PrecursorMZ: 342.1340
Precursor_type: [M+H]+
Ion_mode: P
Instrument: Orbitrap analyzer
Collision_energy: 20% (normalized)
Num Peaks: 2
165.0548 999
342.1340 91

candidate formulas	C10H21F2N7S2 (-0.2 ppm), C19H19NO5 (+1.2 ppm), C12H16F5N5O (-2.3 ppm), C14H19F4NO4 (+5.0 ppm); 26 CHNOPSFCl formulas within 5 ppm
formula	C19H19NO5
fragments	165.0548 C9H9O3+
smiles	COc1ccc(OC)c(C(=O)N2CCc3c(cccc3C(=O)O)C2)c1
name	2-(2,5-dimethoxybenzoyl)-1,2,3,4-tetrahydroisoquinoline-5-carboxylic acid
